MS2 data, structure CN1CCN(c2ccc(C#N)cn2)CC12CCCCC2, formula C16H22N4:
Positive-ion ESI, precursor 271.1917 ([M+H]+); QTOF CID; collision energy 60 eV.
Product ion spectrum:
mass = [146.0719, 103.0296, 120.0564, 119.0606, 91.0549, 77.0392, 144.0561, 95.0864, 132.0560, 93.0702, 76.0188, 129.0454]
I = [100, 100, 47, 39, 21, 19, 18, 16, 15, 12, 11, 9]
